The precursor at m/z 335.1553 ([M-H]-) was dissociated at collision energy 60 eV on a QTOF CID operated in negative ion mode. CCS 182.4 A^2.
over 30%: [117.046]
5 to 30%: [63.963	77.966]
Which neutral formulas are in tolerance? C16H24N4O2S (+1.7 ppm), C9H24F3N6O2P (-7.3 ppm), C16H21FN4O3 (+8.4 ppm), C20H26ClFO (-9.1 ppm); 43 CHNOPSFCl formulas within 10 ppm
What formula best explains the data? C16H24N4O2S
Identify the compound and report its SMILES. CCn1c(CNS(=O)(=O)N(C)C(C)C2CC2)nc2ccccc21
